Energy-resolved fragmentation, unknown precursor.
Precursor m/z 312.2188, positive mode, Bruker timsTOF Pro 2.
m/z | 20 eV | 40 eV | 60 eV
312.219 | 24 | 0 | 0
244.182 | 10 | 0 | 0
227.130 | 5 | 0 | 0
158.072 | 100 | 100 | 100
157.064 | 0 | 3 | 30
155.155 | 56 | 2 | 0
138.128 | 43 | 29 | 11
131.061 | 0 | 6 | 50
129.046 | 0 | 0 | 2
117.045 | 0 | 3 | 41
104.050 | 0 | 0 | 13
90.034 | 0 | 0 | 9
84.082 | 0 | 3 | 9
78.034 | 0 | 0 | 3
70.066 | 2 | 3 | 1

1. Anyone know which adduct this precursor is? [M+H]+
2. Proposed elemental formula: C18H25N5
3. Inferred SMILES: c1cncc(C(NC2CC(N3CCCCC3)C2)c2ncc[nH]2)c1
